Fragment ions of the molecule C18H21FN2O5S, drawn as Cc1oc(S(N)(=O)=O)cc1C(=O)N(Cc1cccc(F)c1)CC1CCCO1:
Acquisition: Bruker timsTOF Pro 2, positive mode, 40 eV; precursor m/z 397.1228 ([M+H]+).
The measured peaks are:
m/z 83.030 height 4 | m/z 109.045 height 100 label C7H6F+ | m/z 175.056 height 4 label C11H8FO+ | m/z 188.002 height 93 label C6H6NO4S+ | m/z 217.066 height 31 label C13H10FO2+
CCS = 195.1
